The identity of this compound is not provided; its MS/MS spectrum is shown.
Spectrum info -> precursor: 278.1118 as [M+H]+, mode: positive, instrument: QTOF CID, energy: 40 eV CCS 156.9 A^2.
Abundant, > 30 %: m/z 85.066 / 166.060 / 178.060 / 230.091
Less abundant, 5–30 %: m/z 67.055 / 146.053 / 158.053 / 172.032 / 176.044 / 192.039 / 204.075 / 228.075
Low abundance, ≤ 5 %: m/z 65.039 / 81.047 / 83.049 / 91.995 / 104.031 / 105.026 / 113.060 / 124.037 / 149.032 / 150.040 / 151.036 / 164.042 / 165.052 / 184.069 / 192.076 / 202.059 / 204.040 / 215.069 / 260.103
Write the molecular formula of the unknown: C11H14F3N3O2. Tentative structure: Cn1nc(NC(=O)C2CCCOC2)cc1C(F)(F)F. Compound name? N-[1-methyl-5-(trifluoromethyl)-1H-pyrazol-3-yl]oxane-3-carboxamide.
